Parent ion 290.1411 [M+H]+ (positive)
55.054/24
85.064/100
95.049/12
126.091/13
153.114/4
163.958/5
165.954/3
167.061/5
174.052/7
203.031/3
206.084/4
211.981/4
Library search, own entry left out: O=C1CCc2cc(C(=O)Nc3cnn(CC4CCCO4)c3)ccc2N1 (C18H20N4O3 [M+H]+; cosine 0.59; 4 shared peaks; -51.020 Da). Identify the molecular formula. C13H23NO4S. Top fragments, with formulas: 206.084 C8H16NO3S+; 126.091 C7H12NO+; 95.049 C6H7O+; 85.064 C5H9O+; 55.054 C4H7+. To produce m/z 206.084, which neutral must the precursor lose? C5H8O. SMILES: COC1CC(N(C)C(=O)C2(S(C)(=O)=O)CCCC2)C1. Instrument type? Orbitrap ID-X. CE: 30% (normalized).
